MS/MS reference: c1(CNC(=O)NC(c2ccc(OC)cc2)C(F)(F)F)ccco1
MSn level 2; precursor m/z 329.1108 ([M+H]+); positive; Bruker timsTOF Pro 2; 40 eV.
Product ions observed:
# mass INTENSITY ion
81.034 69 C5H5O+
98.021 6 C2H3F3N+
121.065 3 C8H9O+
139.056 34
189.053 100 C9H8F3O+
